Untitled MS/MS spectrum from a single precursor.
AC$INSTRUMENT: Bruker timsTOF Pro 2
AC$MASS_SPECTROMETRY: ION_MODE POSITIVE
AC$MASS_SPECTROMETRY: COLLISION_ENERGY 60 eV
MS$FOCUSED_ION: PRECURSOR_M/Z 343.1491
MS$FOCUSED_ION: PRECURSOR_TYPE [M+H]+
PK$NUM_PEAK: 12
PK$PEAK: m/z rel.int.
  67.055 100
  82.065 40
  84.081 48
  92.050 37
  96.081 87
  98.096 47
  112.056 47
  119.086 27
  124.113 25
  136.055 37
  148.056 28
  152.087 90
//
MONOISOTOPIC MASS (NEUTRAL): 342.1413
What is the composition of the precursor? C16H24FN2O3S+
Can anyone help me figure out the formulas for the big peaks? 152.087 C9H11FN+, 112.056 C6H7FN+, 84.081 C5H10N+, 82.065 C5H8N+, 67.055 C5H7+
Which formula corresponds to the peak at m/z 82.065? C5H8N+
From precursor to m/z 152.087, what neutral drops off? C7H13NO3S
Any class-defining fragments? 84.081 = tetrahydropyridinium (piperidine type)
Q: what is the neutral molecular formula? C16H23FN2O3S
Degree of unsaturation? 6
Can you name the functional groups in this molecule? aniline nitrogen, sulfonamide, benzene ring, piperidine, aryl fluoride
Structure, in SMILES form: O=S(=O)(C1CCOCC1)N1CCC(Nc2ccccc2F)CC1
